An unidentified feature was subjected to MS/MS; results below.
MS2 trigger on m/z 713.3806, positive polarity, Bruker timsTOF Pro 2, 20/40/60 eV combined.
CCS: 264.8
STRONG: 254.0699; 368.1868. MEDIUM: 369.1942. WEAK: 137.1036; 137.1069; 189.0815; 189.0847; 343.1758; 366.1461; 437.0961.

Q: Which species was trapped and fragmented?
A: [2M+Na]+
Q: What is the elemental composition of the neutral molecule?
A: C18H24FN5O
Q: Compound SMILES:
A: CN1CCCN(C(=O)NC(c2cccc(F)c2)c2nccn2C)CC1
